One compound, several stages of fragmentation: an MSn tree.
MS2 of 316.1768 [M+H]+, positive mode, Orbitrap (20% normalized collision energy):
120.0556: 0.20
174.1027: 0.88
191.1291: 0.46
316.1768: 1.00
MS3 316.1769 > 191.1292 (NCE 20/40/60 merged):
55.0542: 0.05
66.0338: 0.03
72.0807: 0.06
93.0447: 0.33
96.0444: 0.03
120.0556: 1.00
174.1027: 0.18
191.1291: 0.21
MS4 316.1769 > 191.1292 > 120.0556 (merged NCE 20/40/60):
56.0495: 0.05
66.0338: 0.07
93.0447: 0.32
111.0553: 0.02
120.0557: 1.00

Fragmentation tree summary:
C16H22N5O2+ -(C6H7NO2)-> C10H15N4+ -(C4H9N)-> C6H6N3+
formula: C16H21N5O2
smiles: CC(C)C(NC(=O)C1CCCC(=O)N1)c1nnc2ccccn12
